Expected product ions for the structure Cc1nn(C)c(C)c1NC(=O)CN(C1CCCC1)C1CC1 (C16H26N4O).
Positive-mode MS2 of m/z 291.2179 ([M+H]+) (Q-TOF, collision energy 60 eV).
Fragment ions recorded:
109.077 100 C6H9N2+
95.062 94 C5H7N2+
152.082 71 C7H10N3O+
126.103 36 C6H12N3+
138.103 24 C7H12N3+
83.061 24 C4H7N2+
111.079 21 C7H11O+
124.088 20 C6H10N3+
82.065 20 C5H8N+
123.092 20 C7H11N2+
70.065 18 C4H8N+
Collision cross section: 170.9
